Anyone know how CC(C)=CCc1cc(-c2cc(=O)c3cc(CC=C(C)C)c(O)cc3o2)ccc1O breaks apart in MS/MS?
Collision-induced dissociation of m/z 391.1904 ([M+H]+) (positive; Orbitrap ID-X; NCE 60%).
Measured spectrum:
major (30-100%): m/z 279.0652 [C17H11O4+]
moderate (5-30%): m/z 167.0339, 280.0731 [C17H12O4+], 335.1275 [C21H19O4+], 149.0232, 251.0701 [C16H11O3+], 121.0282, 336.1356 [C21H20O4+], 93.0333 [C6H5O+], 223.0755 [C15H11O2+], 65.0385 [C5H5+]
minor (0-5%): m/z 252.0779 [C16H12O3+]
